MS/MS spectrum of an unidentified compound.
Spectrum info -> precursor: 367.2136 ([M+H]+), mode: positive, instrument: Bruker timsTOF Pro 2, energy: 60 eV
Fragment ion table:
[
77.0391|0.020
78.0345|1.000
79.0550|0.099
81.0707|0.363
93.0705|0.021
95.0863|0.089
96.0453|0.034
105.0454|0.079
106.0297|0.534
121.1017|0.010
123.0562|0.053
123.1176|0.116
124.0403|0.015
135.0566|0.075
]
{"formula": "C21H26N4O2", "smiles": "CC1CC(C)(C)C(CNC(=O)c2ccccn2)C1NC(=O)c1ccccn1"}
